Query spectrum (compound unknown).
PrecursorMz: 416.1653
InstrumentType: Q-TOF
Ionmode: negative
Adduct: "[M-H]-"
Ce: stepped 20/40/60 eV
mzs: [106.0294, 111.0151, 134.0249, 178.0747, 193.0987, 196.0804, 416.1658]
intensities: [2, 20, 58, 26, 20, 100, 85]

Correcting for [M-H]-, the parent compound comes out at 416.1653 + 1.0073 = 417.1726 Da.
formula_candidates=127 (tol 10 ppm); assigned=C21H27N3O4S; error=+0.8 ppm; rdbe=10
Fragment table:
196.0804 C10H14NOS-, loss of C11H12N2O3
193.0987 C10H13N2O2-, loss of C11H13NO2S
178.0747 C9H10N2O2-, loss of C12H16NO2S
134.0249 C7H4NO2-, loss of C14H22N2O2S
111.0151 C5H5NS-, loss of C16H21N2O4
This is N-[5-({[(4-methoxyphenyl)carbamoyl]methyl}(methyl)carbamoyl)-4-methylthiophen-2-yl]-2,2-dimethylpropanamide (C21H27N3O4S): COc1ccc(NC(=O)CN(C)C(=O)c2sc(NC(=O)C(C)(C)C)cc2C)cc1
